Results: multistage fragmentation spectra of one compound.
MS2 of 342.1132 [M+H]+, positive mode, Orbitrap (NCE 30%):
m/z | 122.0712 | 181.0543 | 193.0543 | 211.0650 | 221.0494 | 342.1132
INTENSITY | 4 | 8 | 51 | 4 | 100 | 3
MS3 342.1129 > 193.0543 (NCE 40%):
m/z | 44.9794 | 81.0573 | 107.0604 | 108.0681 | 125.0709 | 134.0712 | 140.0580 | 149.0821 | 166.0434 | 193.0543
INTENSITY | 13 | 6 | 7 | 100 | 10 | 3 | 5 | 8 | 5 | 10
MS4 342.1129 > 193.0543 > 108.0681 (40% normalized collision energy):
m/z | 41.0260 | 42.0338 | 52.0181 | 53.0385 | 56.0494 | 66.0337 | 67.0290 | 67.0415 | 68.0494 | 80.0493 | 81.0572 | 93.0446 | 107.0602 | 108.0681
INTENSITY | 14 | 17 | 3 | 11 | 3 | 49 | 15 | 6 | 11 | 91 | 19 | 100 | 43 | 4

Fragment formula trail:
C15H16N7OS+ -(C7H7N3O)-> C8H9N4S+
FORMULA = C15H15N7OS
NAME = 2-[(5,7-dimethyl[1,2,4]triazolo[1,5-a]pyrimidin-2-yl)sulfanyl]-N'-(3-pyridinylmethylene)acetohydrazide
SMILES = c1(SCC(=O)NN=Cc2cccnc2)nc2nc(C)cc(C)n2n1
